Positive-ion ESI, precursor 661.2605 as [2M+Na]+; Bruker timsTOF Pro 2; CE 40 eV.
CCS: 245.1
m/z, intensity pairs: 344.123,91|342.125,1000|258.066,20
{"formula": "C16H21N3O2S", "fragments": "342.125 C16H21N3NaO2S+"}
